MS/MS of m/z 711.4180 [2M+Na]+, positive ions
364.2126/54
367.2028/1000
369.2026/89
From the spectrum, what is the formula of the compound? C17H32N2O3S
Q: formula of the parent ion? C34H64N4NaO6S2+
What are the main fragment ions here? 367.2028 C17H32N2NaO3S+
RDBE: 3
Instrument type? Bruker timsTOF Pro 2
Energy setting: 40 eV
CCS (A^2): 271.8
